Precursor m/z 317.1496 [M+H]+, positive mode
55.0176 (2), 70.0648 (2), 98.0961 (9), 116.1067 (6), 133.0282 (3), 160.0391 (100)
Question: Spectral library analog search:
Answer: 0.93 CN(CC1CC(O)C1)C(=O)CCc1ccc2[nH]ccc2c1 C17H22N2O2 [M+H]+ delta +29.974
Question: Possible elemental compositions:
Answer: C17H20N2O4 (+0.1 ppm), C11H21N6O3P (+3.3 ppm), C18H16N6 (-4.2 ppm), C18H21FN2S (+4.4 ppm); 22 CHNOPSFCl formulas within 5 ppm
Question: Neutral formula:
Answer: C17H20N2O4
Question: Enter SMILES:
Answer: CC1CN(C(=O)CCN2C(=O)c3ccccc3C2=O)CC(C)O1
Question: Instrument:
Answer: Orbitrap ID-X
Question: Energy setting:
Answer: NCE 60
